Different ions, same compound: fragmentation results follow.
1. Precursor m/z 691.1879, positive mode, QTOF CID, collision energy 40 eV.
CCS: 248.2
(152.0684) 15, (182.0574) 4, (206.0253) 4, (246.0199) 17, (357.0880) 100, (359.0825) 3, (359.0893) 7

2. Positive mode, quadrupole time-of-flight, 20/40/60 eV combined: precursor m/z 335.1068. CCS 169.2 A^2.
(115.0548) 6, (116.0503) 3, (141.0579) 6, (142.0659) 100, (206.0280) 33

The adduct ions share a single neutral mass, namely 334.0993 from 691.1879 as [2M+Na]+, 334.0995 from 335.1068 as [M+H]+.
Empirical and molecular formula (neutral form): C16H18N2O4S
Note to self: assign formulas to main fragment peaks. from the [M+H]+ precursor, 206.0280 C10H8NO2S+, 142.0659 C10H8N+
SMILES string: C1CCC(C)(C(=O)O)N1S(=O)(=O)Cc1cccc2cccnc12
